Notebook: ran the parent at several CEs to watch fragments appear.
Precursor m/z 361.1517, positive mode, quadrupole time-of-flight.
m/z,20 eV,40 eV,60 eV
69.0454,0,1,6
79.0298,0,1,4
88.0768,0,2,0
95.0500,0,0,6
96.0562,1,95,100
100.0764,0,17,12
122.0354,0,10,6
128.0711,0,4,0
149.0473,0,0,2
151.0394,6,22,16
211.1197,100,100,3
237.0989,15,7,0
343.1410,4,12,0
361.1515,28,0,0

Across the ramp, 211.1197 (C9H15N4O2+) is the base peak at the low end and 96.0562 (C4H6N3+) at the high end.
- State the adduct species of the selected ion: [M+H]+
- Molecular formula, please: C17H20N4O5
- Tentative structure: COc1ccc(C(=O)Nc2ccn(CC(=O)N3CCOCC3)n2)c(O)c1
